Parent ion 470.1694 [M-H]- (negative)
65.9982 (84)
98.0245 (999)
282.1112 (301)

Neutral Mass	471.1770
Candidate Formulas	C25H24F3N3O3 (-0.6 ppm), C18H30ClN9S2 (+2.7 ppm), C15H25F4N9O2S (-4.5 ppm), C15H31ClF4N5O3P (-4.8 ppm); 126 CHNOPSFCl formulas within 5 ppm
Formula	C25H24F3N3O3
Precursor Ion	C25H23F3N3O3-
Fragments	282.1112 C15H15F3NO-; 98.0245 C4H4NO2-; 65.9982 C3NO-
Groups	ester; ketone; methoxy; aniline nitrogen; benzene ring; pyridine; trifluoromethyl
Smiles	c1ccc(N2C(N)=C(C(=O)OC)C(c3cccnc3)C3=C2CC(C)(C)CC3=O)cc1C(F)(F)F
Instrument	Orbitrap ID-X
Collision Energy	NCE 20%
